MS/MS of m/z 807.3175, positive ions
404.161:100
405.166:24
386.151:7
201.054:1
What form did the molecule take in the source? [2M+H]+. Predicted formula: C23H21N3O4. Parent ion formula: C46H43N6O8+. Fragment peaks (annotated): 404.161 C23H22N3O4+; 386.151 C23H20N3O3+. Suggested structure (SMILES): Cc1c(NC(=O)c2cc(=O)c3ccc(C)c(C)c3o2)c(=O)n(-c2ccccc2)n1C. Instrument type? Bruker timsTOF Pro 2. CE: 40 eV. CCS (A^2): 276.8.
